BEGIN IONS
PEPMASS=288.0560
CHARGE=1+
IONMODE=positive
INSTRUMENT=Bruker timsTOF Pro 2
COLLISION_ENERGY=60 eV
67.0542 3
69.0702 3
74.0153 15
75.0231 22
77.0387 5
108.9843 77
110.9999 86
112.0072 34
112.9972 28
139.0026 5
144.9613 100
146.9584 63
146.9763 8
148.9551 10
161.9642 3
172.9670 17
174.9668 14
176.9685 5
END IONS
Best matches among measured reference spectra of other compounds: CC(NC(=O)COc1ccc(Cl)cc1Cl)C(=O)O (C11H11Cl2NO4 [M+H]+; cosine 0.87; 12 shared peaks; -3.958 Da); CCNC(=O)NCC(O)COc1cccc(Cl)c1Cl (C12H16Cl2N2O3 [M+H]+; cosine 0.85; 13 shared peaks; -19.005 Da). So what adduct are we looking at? [M+H]+. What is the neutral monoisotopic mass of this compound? 287.0480. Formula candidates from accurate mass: C13H15Cl2NO2 (+2.6 ppm), C17H6FN3O (-2.7 ppm), C6H9ClF3N7O (-7.7 ppm), C16H11ClFNO (-9.0 ppm); 45 CHNOPSFCl formulas within 10 ppm. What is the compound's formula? C13H15Cl2NO2. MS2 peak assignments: 144.9613 C6H3Cl2+; 112.0072 C6H5Cl+; 110.9999 C6H4Cl+; 108.9843 C6H2Cl+; 75.0231 C6H3+. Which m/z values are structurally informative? 77.0387 = phenyl. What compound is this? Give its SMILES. O=C(COc1cc(Cl)ccc1Cl)NC1CCCC1.
